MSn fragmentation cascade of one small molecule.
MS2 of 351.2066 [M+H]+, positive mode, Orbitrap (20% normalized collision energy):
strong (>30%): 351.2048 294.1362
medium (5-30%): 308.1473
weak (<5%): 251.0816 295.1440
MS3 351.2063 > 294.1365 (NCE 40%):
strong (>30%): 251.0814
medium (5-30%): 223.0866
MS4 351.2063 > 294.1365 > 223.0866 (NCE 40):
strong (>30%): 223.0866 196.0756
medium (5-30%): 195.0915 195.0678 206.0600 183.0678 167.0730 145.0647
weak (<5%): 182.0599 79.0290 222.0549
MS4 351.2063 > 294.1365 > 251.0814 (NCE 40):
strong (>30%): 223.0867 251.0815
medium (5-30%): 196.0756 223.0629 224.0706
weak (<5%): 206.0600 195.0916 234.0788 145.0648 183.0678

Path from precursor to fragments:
C22H27N2O2+ -(C4H9)-> C18H18N2O2+ -(C4H7O)-> C14H11N2O+
C22H27N2O2+ -(C4H9)-> C18H18N2O2+ -(C3H7)-> C15H11N2O2+
{"formula": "C22H26N2O2", "smiles": "CCCCNc1ccc(NCCCC)c2c1C(=O)c1ccccc1C2=O", "name": "Solvent blue 35"}
